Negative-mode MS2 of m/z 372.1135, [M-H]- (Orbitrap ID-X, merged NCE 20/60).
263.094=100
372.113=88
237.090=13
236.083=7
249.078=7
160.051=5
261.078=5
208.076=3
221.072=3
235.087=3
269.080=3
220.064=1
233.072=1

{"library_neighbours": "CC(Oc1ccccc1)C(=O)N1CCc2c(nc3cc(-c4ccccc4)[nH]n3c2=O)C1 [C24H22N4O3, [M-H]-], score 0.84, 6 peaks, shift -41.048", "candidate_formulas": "C17H19N5O3S (-0.2 ppm), C12H26Cl2N5O2P (+1.8 ppm), C11H20N9O2PS (+2.5 ppm), C14H25F2NO4S2 (+3.9 ppm); 49 CHNOPSFCl formulas within 5 ppm", "formula": "C17H19N5O3S", "precursor_ion": "C17H18N5O3S-", "smiles": "CN(C)S(=O)(=O)N1CCc2c(nc3cc(-c4ccccc4)[nH]n3c2=O)C1", "name": "N~6~,N~6~-DIMETHYL-9-OXO-2-PHENYL-5,7,8,9-TETRAHYDROPYRAZOLO[1,5-A]PYRIDO[3,4-D]PYRIMIDINE-6(1H)-SULFONAMIDE"}
